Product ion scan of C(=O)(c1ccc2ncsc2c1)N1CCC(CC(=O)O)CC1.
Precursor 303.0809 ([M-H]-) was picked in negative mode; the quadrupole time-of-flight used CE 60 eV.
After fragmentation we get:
131.9907 9
134.0059 100
134.0108 17
134.0198 16
Collision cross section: 182.6
